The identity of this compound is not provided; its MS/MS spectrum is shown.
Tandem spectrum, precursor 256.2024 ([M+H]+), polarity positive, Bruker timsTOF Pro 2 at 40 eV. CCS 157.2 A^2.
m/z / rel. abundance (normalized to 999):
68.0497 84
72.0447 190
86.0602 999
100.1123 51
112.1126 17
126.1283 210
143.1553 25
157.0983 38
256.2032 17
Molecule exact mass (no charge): 255.1947
Formula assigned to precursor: C13H26N3O2+
Which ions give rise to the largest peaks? 157.0983 C7H13N2O2+; 126.1283 C8H16N+; 100.1123 C6H14N+; 86.0602 C4H8NO+; 72.0447 C3H6NO+; 68.0497 C4H6N+
Formula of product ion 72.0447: C3H6NO+
Which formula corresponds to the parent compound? C13H25N3O2
Which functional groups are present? amide, alcohol, secondary amine, tertiary amine, piperidine, pyrrolidine
Suggested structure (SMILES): CC1CCCCN1CCNC(=O)C1CC(O)CN1
What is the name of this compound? 4-hydroxy-N-[2-(2-methylpiperidin-1-yl)ethyl]pyrrolidine-2-carboxamide
